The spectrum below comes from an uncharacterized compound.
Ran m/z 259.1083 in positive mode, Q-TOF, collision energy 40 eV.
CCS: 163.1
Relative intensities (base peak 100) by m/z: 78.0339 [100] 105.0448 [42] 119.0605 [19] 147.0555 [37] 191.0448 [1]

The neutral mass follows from [M+H]+ as 259.1083 - 1.0073 = 258.1010 Da.
Candidates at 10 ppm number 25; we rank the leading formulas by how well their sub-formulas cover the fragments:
C7H14N8OS -0.4 ppm, 100%
C14H14N2O3 +2.3 ppm, 100%
C8H15N6O2P +6.3 ppm, 100%
C7H11FN8O2 +8.2 ppm, 100%
Candidate C14H14N2O3 preferred (+2.3 ppm, RDBE 9); candidates such as C7H14N8OS achieve the same coverage only with more heteroatom kinds.
Fragment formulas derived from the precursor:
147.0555 C8H7N2O+, loss of C6H8O2
119.0605 C7H7N2+, loss of C7H8O3
Explained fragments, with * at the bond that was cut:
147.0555 *c1cnc2ccccn2c1=O
This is cyclobutylmethyl 4-oxo-4H-pyrido[1,2-a]pyrimidine-3-carboxylate (C14H14N2O3): O=C(OCC1CCC1)c1cnc2ccccn2c1=O
